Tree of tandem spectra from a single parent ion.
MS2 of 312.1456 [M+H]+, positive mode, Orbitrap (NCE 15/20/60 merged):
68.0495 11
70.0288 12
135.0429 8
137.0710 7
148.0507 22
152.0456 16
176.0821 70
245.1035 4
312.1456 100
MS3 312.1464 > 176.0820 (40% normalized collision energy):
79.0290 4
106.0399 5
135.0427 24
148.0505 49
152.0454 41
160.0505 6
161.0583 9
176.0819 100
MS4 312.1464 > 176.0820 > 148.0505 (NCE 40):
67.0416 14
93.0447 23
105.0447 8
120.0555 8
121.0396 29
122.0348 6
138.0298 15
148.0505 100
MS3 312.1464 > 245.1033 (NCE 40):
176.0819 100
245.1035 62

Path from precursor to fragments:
C16H18N5O2+ -(C7H8N2O)-> C9H10N3O+ -(C2H4)-> C7H6N3O+
Formula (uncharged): C16H17N5O2. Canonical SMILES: O=C(Nc1cnc(CC2CC2)nc1)c1cc(=O)[nH]c(C2CC2)n1.
